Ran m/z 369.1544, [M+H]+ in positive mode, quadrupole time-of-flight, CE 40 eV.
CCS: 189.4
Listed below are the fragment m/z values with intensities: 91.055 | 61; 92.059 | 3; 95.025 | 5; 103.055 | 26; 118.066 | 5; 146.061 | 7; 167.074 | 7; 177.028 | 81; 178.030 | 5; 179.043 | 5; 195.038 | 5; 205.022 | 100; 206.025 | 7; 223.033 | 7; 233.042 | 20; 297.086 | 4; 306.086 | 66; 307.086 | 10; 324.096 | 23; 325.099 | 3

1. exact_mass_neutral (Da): 368.1460
2. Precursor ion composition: C17H20F3N4O2+
3. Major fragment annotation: 324.096 C15H13F3N3O2+, 306.086 C15H11F3N3O+, 205.022 C7H4F3N2O2+, 179.043 C6H6F3N2O+, 177.028 C6H4F3N2O+, 146.061 C9H8NO+
4. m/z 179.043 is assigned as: C6H6F3N2O+
5. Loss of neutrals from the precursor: C2H7N (dimethylamine or ethylamine) to 324.096
6. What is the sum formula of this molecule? C17H19F3N4O2
7. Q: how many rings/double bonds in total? 9
8. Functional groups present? amide; tertiary amine; benzene ring; trifluoromethyl
9. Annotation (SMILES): CN(C)C(CNC(=O)c1ccc(OCC(F)(F)F)nn1)c1ccccc1
